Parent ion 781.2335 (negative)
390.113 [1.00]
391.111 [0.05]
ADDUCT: [2M-H]-
FORMULA: C18H21N3O5S
INSTRUMENT: Bruker timsTOF Pro 2
COLLISION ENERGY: 20 eV
CCS: 275.3
